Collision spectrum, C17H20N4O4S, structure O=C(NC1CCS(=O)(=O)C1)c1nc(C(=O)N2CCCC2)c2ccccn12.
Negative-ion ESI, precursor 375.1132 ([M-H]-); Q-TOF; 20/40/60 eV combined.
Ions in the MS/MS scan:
115.0300; 3 "C7H3N2-" | 116.0380; 11 "C7H4N2-" | 117.0459; 7 "C7H5N2-" | 160.0081; 2 "C5H6NO3S-" |
214.0990; 100 "C12H12N3O-" | 375.1136; 77 "C17H19N4O4S-"
CCS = 194.7
